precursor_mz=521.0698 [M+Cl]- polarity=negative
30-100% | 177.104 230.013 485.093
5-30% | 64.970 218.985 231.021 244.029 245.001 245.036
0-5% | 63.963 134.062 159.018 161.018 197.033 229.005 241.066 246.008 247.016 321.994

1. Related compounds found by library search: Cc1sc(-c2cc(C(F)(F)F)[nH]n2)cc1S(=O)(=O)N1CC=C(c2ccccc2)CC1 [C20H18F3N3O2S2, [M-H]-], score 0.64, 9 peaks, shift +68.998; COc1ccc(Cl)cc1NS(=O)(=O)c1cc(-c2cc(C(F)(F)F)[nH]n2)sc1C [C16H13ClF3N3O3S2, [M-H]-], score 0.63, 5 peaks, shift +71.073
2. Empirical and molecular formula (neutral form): C20H21F3N4O3S2
3. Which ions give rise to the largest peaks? 485.093 C20H20F3N4O3S2-, 321.994 C10H7F3N3O2S2-, 241.066 C10H13N2O3S-, 177.104 C10H13N2O-, 64.970 HO2S-
4. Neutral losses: ClH (hydrogen chloride) to 485.093
5. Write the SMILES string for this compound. FC(F)(F)c1cc(-c2cc(S(=O)(=O)N3CCN(c4cccc(OC)c4)CC3)c(C)s2)n[nH]1
6. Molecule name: 1-(3-METHOXYPHENYL)-4-({2-METHYL-5-[5-(TRIFLUOROMETHYL)-1H-PYRAZOL-3-YL]THIOPHEN-3-YL}SULFONYL)PIPERAZINE
7. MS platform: Orbitrap ID-X
8. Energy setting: merged NCE 15/20/60
